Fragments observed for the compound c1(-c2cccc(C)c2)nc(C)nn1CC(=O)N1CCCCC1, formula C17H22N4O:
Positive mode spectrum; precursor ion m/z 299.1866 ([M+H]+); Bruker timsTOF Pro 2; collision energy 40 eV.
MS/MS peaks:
# HIGH (above 30% of base peak)
84.082 [C5H10N+] 98.097 [C6H12N+] 299.188 [C17H23N4O+]
# MID (5-30%)
118.066 126.092 [C7H12NO+] 145.077 214.098 [C12H12N3O+]
# LOW (below 5%)
70.067 [C4H8N+] 186.103 [C11H12N3+]
CCS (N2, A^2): 177.3
